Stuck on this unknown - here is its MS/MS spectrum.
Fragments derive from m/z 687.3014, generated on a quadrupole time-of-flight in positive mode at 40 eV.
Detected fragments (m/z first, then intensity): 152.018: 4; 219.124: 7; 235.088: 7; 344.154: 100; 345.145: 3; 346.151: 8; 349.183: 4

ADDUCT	[2M+H]+
FORMULA	C17H21N5OS
SMILES	CN(c1cccnn1)C1CCN(C(=O)c2cnc(C3CC3)s2)CC1
